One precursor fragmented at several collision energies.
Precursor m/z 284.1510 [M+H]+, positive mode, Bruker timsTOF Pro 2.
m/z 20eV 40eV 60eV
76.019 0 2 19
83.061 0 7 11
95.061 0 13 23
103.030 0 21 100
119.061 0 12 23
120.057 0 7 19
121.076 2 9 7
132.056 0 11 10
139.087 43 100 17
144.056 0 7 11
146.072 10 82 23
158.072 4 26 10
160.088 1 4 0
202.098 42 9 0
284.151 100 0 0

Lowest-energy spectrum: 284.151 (C15H18N5O+) on top. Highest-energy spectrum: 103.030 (C6H3N2+) on top.
{"fragments": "202.098 C11H12N3O+, 158.072 C9H8N3+, 146.072 C8H8N3+, 144.056 C8H6N3+, 139.087 C7H11N2O+, 132.056 C7H6N3+, 120.057 C6H6N3+, 119.061 C7H7N2+", "formula": "C15H17N5O", "smiles": "Cc1cnn(CC2CN(c3cc(C#N)ccn3)CCO2)c1"}
